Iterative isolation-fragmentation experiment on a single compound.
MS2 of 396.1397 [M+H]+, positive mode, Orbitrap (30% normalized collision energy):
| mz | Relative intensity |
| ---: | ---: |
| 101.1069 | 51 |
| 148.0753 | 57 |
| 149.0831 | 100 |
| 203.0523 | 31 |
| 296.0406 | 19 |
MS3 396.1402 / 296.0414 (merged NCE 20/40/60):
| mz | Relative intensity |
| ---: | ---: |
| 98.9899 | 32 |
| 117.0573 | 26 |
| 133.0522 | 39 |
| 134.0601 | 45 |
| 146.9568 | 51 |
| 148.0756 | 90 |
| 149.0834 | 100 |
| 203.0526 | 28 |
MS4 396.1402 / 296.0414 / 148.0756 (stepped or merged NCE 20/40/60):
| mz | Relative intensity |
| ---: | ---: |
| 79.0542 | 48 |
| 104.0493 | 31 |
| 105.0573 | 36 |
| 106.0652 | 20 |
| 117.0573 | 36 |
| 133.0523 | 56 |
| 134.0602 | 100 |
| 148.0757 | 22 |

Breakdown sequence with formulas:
C18H26N3O3S2+, minus C5H12N2 gives C13H14NO3S2+, minus C4H4O2S2 gives C9H10NO+
1. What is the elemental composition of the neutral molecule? C18H25N3O3S2
2. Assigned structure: COc1ccc(C(CNS(=O)(=O)c2cccs2)N2CCN(C)CC2)cc1
